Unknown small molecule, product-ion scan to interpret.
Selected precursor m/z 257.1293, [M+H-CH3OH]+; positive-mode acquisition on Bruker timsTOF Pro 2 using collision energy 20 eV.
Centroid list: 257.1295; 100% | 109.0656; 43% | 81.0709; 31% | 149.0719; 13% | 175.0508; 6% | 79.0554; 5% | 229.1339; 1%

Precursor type [M+H-CH3OH]+; M(neutral) = 257.1293 + 31.0189 = 288.1482 Da.
Within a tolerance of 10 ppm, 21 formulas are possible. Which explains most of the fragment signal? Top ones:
C9H20N8OS +0.6 ppm, 99%
C16H20N2O3 +2.9 ppm, 100%
C10H21N6O2P +6.5 ppm, 100%
C9H17FN8O2 +8.3 ppm, 100%
Tie-break: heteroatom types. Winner C16H20N2O3 (+2.9 ppm, RDBE 8); runner-up C10H21N6O2P needs more element kinds.
Fragment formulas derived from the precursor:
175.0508 C9H7N2O2+, loss of C6H10
149.0719 C8H9N2O+, loss of C7H8O
109.0656 C7H9O+, loss of C8H8N2O
81.0709 C6H9+, loss of C9H8N2O2
79.0554 C6H7+, loss of C9H10N2O2
Our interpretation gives 5-(1-methoxycyclohexyl)-3-(4-methoxyphenyl)-1,2,4-oxadiazole (C16H20N2O3): COc1ccc(-c2noc(C3(OC)CCCCC3)n2)cc1
